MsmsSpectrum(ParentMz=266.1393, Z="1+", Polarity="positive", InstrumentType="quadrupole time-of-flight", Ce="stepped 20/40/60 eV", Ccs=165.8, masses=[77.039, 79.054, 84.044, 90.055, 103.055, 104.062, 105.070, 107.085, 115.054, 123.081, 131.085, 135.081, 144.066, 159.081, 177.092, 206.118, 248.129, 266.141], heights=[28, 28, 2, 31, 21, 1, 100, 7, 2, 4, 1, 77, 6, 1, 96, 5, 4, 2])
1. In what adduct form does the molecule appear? [M+H]+
2. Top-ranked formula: C14H19NO4
3. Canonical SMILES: C(NC(=O)CCOc1ccc(C)cc1C)C(=O)OC
